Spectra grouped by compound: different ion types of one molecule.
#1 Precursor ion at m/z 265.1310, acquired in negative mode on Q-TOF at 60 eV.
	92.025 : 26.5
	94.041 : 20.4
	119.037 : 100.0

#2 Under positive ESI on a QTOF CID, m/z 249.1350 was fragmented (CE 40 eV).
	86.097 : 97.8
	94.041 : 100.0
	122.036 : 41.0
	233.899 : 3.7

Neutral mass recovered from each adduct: 266.1383 from 265.1310 as [M-H]-; 266.1383 from 249.1350 as [M+H-H2O]+.
FORMULA: C12H18N4O3
FRAGMENTS: from the [M-H]- precursor, 119.037 C5H3N4-; 94.041 C4H4N3-; 92.025 C4H2N3-
SMILES: CCC(CC)(CC(=O)O)NC(=O)c1nccnc1N
